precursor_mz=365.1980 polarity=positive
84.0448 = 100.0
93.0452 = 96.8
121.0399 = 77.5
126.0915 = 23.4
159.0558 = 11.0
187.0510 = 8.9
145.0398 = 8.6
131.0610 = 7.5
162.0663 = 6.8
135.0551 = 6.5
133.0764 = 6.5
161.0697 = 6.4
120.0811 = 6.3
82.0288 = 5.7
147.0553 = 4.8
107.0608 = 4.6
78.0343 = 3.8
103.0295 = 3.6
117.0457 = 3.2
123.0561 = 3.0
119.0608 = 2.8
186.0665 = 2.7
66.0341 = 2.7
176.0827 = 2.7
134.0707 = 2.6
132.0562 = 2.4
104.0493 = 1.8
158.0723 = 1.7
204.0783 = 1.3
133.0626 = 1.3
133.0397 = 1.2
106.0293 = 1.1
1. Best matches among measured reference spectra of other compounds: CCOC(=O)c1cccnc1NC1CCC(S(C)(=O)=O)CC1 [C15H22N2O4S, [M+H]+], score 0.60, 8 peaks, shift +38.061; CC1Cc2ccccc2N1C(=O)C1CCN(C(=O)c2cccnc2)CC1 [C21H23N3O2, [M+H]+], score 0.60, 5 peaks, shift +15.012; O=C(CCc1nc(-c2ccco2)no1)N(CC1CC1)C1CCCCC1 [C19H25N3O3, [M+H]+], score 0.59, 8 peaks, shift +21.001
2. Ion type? [M+H]+
3. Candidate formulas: C10H27ClF2N8O2 (-1.7 ppm), C21H24N4O2 (+2.2 ppm), C17H29FO7 (+2.7 ppm), C15H26F2N4O4 (-4.1 ppm); 49 CHNOPSFCl formulas within 10 ppm
4. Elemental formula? C21H24N4O2
5. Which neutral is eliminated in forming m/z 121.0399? C15H20N2O
6. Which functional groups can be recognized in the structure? amide; lactam; benzene ring; pyridine
7. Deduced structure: CC(C)N1CC(Nc2ncccc2C(=O)N2CCc3ccccc32)CC1=O
8. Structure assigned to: 4-{[3-(2,3-dihydro-1H-indole-1-carbonyl)pyridin-2-yl]amino}-1-(propan-2-yl)pyrrolidin-2-one
9. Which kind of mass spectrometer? Bruker timsTOF Pro 2
10. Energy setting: 60 eV
11. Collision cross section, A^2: 192.0
